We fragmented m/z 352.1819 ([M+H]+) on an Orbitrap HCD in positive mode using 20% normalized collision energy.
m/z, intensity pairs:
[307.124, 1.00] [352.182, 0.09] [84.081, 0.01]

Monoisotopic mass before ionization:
351.1747
Possible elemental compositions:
C21H22FN3O (-0.2 ppm), C11H20F3N9O (+0.9 ppm), C8H21F4N9O2 (-2.3 ppm); 23 CHNOPSFCl formulas within 5 ppm
Composition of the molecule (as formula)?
C21H22FN3O
rdbe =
12
SMILES:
CN(C)C1CCc2[nH]c3ccc(NC(=O)c4ccc(F)cc4)cc3c2C1
